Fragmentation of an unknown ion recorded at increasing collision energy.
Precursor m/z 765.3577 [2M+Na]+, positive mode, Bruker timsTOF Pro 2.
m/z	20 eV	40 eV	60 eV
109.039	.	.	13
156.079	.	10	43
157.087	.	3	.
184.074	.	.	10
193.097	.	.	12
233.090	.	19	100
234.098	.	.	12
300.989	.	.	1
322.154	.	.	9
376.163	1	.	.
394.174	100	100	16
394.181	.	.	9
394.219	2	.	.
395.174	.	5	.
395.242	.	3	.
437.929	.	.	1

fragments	394.174 C20H25N3NaO4+; 193.097 C10H13N2O2+; 156.079 C9H11NNa+; 109.039 C5H5N2O+
formula	C20H25N3O4
smiles	Cc1c(C(=O)N(Cc2ccccc2)C(C)C(=O)O)cnn1C1CCOCC1
name	2-{N-benzyl-1-[5-methyl-1-(oxan-4-yl)-1H-pyrazol-4-yl]formamido}propanoic acid
